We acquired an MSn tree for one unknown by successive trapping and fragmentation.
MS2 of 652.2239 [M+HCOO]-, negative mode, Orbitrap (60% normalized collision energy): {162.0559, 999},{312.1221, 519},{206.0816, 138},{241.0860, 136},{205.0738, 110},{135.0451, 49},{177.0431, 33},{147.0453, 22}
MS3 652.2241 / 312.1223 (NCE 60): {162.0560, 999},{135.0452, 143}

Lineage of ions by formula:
C30H38NO15-, minus C12H20O11 gives C18H18NO4-
1. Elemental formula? C29H37NO13
2. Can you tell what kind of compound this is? Isoquinolines and derivatives / Benzylisoquinolines
3. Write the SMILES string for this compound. CC(=O)N1CCc2ccc(O)c(OC3OC(COC4OCC(O)(CO)C4O)C(O)C(O)C3O)c2C1Cc1ccc(O)cc1
